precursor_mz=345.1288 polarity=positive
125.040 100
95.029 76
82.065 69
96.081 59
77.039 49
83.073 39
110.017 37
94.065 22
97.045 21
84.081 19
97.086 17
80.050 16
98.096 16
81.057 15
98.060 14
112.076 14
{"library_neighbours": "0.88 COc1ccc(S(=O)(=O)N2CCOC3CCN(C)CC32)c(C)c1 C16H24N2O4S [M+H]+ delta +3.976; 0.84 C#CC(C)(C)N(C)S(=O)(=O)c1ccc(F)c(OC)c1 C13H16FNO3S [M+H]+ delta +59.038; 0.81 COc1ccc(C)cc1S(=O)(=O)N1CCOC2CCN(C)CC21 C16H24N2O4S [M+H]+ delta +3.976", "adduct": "[M+H]+", "candidate_formulas": "C16H17FN6S (-1.2 ppm), C15H21FN2O4S (+2.7 ppm), C14H20F4O5 (-9.2 ppm); 83 CHNOPSFCl formulas within 10 ppm", "formula": "C15H21FN2O4S", "diagnostic_ions": "84.081 = tetrahydropyridinium (piperidine type), 77.039 = phenyl", "rdbe": "6", "smiles": "COc1cc(S(=O)(=O)N2CCOC3CCN(C)CC32)ccc1F", "instrument": "Bruker timsTOF Pro 2", "collision_energy": "60 eV", "ccs": "181.8"}
